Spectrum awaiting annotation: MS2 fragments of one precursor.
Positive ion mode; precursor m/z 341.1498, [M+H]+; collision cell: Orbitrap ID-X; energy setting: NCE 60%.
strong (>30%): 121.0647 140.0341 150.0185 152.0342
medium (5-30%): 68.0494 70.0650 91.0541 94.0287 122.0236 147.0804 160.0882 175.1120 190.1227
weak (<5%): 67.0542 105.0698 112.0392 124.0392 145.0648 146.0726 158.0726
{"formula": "C19H20N2O4", "smiles": "COc1cccc(CC2CCCN2C(=O)c2cncc(C(=O)O)c2)c1"}
